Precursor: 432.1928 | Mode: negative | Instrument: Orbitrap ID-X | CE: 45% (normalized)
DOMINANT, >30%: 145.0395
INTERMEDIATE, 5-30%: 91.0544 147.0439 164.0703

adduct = [M-H]-
formula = C25H27N3O4
smiles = O=C(NC(Cc1ccccc1)C(=O)O)C1CCC(Cn2cnc3ccccc3c2=O)CC1
name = N-()trans-4-)(4-oxoquinazolin-3(4H)-yl)methyl(cyclohexylcarbonyl)-L-phenylalanine
